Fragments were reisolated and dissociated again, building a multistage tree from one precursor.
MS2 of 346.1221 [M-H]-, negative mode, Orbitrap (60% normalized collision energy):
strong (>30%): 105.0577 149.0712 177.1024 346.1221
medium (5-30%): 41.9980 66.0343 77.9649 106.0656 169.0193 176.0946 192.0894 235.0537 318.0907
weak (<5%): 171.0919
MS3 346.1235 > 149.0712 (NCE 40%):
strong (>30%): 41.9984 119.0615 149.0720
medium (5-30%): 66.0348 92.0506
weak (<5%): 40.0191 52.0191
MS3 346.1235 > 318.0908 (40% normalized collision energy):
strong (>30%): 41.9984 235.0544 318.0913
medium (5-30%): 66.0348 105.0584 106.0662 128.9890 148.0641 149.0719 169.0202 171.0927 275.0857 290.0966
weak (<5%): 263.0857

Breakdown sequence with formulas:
C17H20N3O3S- -(C9H11NO2S)-> C8H9N2O-
C17H20N3O3S- -(C2H4)-> C15H16N3O3S-
1. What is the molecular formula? C17H21N3O3S
2. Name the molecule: 2-ETHYL-N-(3-METHYLPHENYL)-1-OXO-1H,2H,3H,4H,5H-PYRROLO[1,2-A][1,4]DIAZEPINE-8-SULFONAMIDE
3. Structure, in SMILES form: CCN1CCCn2cc(S(=O)(=O)Nc3cccc(C)c3)cc2C1=O
